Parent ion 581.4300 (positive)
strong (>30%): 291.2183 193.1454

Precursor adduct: [2M+H]+
Neutral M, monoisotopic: 290.2107
State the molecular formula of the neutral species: C16H26N4O
Annotation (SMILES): CC(C)(C)CC(=O)N1CCC(c2nncn2C2CC2)CC1
MS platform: Bruker timsTOF Pro 2
Collision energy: 40 eV
Collision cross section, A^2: 243.6
